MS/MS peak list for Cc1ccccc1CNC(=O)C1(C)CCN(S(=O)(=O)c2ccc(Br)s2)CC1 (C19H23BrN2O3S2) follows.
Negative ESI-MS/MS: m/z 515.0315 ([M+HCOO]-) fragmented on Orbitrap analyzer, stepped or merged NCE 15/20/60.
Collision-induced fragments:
469.0258 79 C19H22BrN2O3S2-
389.0993 15 C19H21N2O3S2-
242.0305 7 C10H12NO2S2-
239.8784 84 C4H3BrNO2S2-
224.8675 34 C4H2BrO2S2-
174.9555 3
160.9057 100 C4H2BrS-
159.9523 78 C4H2NO2S2-
94.9829 8
80.9798 52 C4HS-
79.9722 4 C4S-
78.9183 15 Br-
44.9977 40
